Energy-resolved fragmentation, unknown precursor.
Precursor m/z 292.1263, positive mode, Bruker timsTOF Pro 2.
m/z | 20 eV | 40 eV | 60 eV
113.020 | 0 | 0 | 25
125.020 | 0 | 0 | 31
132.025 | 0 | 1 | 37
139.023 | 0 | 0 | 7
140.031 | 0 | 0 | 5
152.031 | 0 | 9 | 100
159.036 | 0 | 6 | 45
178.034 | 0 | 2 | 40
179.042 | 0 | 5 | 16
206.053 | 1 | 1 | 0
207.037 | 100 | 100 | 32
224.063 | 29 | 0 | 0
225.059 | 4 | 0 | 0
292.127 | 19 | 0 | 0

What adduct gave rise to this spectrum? [M+H]+
What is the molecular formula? C15H15F2N3O
In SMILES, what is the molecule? O=C(NC1CCCC1)c1ccn(-c2ccc(F)cc2F)n1
